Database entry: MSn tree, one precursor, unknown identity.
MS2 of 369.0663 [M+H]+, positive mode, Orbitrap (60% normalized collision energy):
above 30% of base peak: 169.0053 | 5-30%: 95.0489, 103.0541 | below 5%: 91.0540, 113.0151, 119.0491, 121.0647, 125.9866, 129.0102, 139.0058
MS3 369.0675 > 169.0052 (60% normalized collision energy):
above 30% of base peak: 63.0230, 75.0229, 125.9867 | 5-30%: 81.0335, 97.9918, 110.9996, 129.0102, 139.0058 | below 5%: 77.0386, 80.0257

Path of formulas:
C16H18ClN2O4S+ -(C8H12N2O2S)-> C8H6ClO2+
Q: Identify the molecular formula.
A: C16H17ClN2O4S
Q: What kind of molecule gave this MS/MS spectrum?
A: Benzenesulfonamides
Q: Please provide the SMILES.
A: COc1ccc(Cl)cc1C(=O)NCCc1ccc(S(N)(=O)=O)cc1
